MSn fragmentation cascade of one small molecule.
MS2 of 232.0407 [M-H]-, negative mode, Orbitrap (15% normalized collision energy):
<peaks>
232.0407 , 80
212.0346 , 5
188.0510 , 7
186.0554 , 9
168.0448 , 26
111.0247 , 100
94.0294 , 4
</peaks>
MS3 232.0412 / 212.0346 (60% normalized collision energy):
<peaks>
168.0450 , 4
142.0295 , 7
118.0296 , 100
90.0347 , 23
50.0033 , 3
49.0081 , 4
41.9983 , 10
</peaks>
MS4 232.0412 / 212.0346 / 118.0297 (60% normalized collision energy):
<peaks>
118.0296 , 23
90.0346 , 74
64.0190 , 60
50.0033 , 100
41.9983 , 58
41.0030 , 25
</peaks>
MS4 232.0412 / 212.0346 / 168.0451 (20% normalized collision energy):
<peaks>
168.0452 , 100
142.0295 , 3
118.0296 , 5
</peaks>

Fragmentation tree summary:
C12H7FNO3-, minus FH gives C12H6NO3-, minus CO2 gives C11H6NO-
1. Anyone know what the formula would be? C12H8FNO3
2. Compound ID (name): 4-pyridinecarboxylic acid,2-(2-fluorophenoxy)-
3. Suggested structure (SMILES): O=C(O)c1ccnc(Oc2ccccc2F)c1
